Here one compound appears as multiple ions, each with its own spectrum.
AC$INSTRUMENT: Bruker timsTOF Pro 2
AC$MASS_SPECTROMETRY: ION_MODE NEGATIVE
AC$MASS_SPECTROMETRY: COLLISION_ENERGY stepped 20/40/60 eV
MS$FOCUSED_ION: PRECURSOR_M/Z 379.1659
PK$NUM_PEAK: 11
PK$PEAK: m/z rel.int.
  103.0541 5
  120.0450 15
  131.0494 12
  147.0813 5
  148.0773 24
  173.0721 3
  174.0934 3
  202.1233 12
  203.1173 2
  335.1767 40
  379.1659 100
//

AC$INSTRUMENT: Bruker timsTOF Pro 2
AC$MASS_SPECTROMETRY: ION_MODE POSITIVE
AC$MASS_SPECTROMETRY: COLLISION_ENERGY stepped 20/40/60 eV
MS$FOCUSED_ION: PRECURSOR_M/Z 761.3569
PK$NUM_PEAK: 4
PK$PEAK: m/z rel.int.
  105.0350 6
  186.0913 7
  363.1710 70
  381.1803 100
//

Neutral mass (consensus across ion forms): 380.1732 from 379.1659 as [M-H]-; 380.1748 from 761.3569 as [2M+H]+
Question: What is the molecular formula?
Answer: C22H24N2O4
Question: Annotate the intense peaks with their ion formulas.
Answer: from the [M-H]- precursor, 335.1767 C21H23N2O2-; 202.1233 C13H16NO-; 148.0773 C9H10NO-; 131.0494 C9H7O-; 120.0450 C7H6NO-
Question: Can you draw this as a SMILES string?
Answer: C1(NC(=O)CCc2ccc(C(=O)O)cc2)CCN(C(=O)c2ccccc2)CC1
